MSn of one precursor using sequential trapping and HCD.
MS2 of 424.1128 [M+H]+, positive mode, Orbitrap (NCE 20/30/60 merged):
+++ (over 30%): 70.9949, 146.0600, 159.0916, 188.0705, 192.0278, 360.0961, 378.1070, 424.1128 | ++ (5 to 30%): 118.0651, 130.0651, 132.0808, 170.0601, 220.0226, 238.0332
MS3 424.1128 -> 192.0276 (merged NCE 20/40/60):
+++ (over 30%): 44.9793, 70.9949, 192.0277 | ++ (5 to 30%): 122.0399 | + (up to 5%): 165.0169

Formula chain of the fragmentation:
C22H19FN3O3S+ -(C12H12N2O3)-> C10H7FNS+
Formula: C22H18FN3O3S
Smiles: O=C(Cc1csc(-c2ccc(F)cc2)n1)NC(Cc1c[nH]c2ccccc12)C(=O)O
